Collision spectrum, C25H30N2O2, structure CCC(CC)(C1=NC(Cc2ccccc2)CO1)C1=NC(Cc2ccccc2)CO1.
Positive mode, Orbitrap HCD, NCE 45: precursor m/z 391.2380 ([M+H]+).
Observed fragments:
strong (>30%): 91.054 [C7H7+] 117.069 [C9H9+] 257.165 [C16H21N2O+]
medium (5-30%): 98.096 [C6H12N+] 105.069 [C8H9+] 141.102 [C7H13N2O+]
weak (<5%): 96.080 [C6H10N+] 113.107 [C6H13N2+] 391.238 [C25H31N2O2+]
